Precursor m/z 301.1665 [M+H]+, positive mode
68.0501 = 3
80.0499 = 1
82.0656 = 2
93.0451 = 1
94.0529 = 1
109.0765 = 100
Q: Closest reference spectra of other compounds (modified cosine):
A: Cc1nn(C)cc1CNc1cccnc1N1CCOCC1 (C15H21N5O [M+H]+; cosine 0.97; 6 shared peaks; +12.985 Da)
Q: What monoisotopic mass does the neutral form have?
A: 300.1586
Q: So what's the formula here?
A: C16H20N4O2
Q: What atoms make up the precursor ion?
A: C16H21N4O2+
Q: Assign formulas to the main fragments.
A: 109.0765 C6H9N2+
Q: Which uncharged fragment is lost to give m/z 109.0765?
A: C10H12N2O2
Q: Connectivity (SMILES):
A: COCCc1ccc2oc(NCc3cn(C)nc3C)nc2c1
Q: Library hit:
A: N-[(1,3-dimethyl-1H-pyrazol-4-yl)methyl]-5-(2-methoxyethyl)-1,3-benzoxazol-2-amine
Q: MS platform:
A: Bruker timsTOF Pro 2
Q: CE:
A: 60 eV
Q: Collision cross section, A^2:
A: 174.2
